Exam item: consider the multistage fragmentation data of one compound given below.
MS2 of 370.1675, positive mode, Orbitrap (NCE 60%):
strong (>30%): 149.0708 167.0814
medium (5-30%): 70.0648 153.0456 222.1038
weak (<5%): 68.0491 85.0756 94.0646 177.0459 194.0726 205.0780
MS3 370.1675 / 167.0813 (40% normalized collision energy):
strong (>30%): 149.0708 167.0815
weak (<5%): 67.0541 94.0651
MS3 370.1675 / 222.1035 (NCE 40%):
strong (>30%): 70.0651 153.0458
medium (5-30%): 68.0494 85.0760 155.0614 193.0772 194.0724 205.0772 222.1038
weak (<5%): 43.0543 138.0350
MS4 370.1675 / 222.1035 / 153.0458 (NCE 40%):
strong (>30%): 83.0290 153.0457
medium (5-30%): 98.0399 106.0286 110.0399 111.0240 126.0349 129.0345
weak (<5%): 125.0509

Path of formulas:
C19H21FN5O2+, minus C8H8N2O gives C11H13FN3O+, minus C4H7N gives C7H6FN2O+
ADDUCT: [M+H]+
FORMULA: C19H20FN5O2
SMILES: O=C(c1n[nH]c2c1CCCC2)N1CCC(Nc2nc3c(F)cccc3o2)C1
